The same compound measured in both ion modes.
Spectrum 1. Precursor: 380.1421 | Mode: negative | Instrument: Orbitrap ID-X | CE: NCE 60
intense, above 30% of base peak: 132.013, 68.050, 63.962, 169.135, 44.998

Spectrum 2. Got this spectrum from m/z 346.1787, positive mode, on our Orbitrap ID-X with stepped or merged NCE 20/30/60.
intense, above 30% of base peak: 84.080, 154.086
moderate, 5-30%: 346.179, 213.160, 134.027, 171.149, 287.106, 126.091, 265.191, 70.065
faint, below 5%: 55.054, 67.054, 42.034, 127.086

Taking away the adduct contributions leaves 345.1727 from 380.1421 as [M+Cl]-, 345.1714 from 346.1787 as [M+H]+.
1. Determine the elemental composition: C15H27N3O4S
2. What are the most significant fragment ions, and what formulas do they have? from the [M+H]+ precursor, 213.160 C11H21N2O2+, 171.149 C9H19N2O+, 154.086 C8H12NO2+, 134.027 C4H8NO2S+, 84.080 C5H10N+
3. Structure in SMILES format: O=S1(=O)CCC(C)(CC(=O)N2CC(=O)N(C(C)C)C(C)(C)C2)N1
